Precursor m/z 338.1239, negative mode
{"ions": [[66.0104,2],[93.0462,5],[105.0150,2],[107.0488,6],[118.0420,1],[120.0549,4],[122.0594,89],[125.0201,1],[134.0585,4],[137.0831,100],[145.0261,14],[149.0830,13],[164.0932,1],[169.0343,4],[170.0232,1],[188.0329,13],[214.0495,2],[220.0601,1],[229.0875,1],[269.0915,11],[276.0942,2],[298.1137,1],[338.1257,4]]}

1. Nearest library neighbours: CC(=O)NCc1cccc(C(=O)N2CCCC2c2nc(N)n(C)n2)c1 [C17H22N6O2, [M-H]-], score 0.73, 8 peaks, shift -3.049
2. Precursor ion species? [M-H]-
3. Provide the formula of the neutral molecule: C15H16F3N5O
4. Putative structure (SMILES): Cn1nc(C2CCCN2C(=O)c2ccc(F)c(C(F)F)c2)nc1N
5. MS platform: Bruker timsTOF Pro 2
6. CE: 40 eV
7. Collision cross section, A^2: 174.6
